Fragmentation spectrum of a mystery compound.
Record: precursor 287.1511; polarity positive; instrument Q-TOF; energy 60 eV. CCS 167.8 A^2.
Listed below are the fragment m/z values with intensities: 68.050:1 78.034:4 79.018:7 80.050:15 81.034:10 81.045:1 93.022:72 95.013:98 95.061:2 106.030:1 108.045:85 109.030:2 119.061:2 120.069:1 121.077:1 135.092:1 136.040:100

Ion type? [M+H]+
Precursor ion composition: C15H19N4O2+
If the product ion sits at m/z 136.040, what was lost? C8H13N3
Assigned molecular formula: C15H18N4O2
Count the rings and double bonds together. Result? 9
Best-matching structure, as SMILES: COc1ccc(C(=O)N2CCCC(c3ncc[nH]3)C2)cn1
